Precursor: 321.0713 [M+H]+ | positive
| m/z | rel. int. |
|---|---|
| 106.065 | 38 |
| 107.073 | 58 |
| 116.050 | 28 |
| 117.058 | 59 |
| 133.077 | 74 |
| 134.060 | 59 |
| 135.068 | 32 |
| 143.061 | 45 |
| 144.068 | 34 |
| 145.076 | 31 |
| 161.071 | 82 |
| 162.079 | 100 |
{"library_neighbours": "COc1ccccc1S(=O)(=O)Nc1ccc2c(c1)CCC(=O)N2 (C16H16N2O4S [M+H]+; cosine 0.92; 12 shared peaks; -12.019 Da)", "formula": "C15H13FN2O3S", "smiles": "c1(S(=O)(=O)Nc2ccc3c(c2)CCC(=O)N3)ccccc1F", "instrument": "Bruker timsTOF Pro 2", "collision_energy": "60 eV", "ccs": "177.9"}
